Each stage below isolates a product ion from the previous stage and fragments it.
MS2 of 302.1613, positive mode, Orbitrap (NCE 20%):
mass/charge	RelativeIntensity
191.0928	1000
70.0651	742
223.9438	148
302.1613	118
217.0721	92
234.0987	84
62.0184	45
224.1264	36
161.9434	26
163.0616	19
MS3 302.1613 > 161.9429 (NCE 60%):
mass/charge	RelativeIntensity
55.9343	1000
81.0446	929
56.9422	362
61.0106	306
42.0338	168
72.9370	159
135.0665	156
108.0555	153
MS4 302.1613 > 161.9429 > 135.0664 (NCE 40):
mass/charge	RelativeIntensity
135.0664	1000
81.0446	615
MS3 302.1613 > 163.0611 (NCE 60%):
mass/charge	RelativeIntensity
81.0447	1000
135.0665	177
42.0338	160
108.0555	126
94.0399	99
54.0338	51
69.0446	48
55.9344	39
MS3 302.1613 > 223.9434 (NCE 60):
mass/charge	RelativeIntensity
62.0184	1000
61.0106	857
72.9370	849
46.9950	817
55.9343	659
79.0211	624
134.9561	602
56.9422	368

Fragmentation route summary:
C15H20N5O2+ -(C8H13NO)-> C7H7N4O+
1. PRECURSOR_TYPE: [M+H]+
2. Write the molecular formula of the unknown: C15H19N5O2
3. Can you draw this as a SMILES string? N#Cc1nccnc1OC1CCN(C(=O)NC2CCCC2)C1
